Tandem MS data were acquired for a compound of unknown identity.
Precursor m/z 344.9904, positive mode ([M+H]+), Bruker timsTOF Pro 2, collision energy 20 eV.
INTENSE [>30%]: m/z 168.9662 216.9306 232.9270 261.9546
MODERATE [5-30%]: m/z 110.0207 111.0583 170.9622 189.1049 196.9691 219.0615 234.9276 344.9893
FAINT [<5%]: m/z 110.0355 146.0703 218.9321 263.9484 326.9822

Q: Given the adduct [M+H]+, what is the neutral mass? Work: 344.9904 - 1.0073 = 343.9831 Da.
The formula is C12H13BrN2O3S (+0.3 ppm, RDBE 7).
Observed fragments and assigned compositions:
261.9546 C8H9BrNO2S+, loss of C4H5NO
232.9270 C7H6BrO2S+, loss of C5H8N2O
219.0615 C11H11N2OS+, loss of CH3BrO2
168.9662 C7H6Br+, loss of C5H8N2O3S
Portions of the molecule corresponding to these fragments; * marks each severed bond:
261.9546 *CNS(=O)(=O)c1ccc(Br)cc1C
232.9270 *S(=O)(=O)c1ccc(Br)cc1C
168.9662 *c1ccc(Br)cc1C
It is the C12H13BrN2O3S compound drawn as C#CCNC(=O)CNS(=O)(=O)c1ccc(Br)cc1C.
